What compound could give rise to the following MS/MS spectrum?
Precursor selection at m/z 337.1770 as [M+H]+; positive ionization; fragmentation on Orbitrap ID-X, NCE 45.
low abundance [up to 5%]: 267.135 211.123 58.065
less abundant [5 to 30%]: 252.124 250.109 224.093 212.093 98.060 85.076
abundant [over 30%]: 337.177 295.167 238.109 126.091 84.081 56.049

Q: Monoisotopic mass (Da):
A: 336.1699
Q: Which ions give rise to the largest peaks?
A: 295.167 C16H19N6+, 238.109 C13H12N5+, 126.091 C7H12NO+, 84.081 C5H10N+, 56.049 C3H6N+
Q: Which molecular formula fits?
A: C18H20N6O
Q: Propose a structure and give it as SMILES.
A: CC(=O)N1CCCN(c2cc(-c3ccccc3)nc3ncnn23)CC1
